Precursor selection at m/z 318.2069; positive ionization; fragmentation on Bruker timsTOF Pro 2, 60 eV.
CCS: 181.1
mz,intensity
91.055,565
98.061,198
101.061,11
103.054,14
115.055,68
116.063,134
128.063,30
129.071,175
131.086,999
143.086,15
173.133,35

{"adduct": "[M+H]+", "formula": "C19H27NO3", "fragments": "131.086 C10H11+, 129.071 C10H9+, 116.063 C9H8+, 98.061 C5H8NO+, 91.055 C7H7+", "diagnostic_ions": "91.055 = benzyl/tropylium", "smiles": "CC(C)c1ccc2c(c1)C(NC(=O)C1(O)CCOCC1)CCC2", "name": "4-hydroxy-N-[(1R)-7-(propan-2-yl)-1,2,3,4-tetrahydronaphthalen-1-yl]oxane-4-carboxamide"}
